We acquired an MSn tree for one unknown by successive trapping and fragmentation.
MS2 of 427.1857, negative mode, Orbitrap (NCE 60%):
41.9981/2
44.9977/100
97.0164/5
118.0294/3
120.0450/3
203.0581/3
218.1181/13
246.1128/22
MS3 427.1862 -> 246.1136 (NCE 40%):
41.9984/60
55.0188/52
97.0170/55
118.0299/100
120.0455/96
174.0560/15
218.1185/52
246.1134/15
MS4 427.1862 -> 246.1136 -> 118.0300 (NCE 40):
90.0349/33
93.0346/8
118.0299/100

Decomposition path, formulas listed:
C23H27N2O6- -(C9H11NO3)-> C14H16NO3- -(C7H12O2)-> C7H4NO-
adduct: [M+HCOO]-
formula: C22H26N2O4
smiles: CCCOc1ccc(CNC(=O)C2CC(=O)N(c3ccc(OC)cc3)C2)cc1
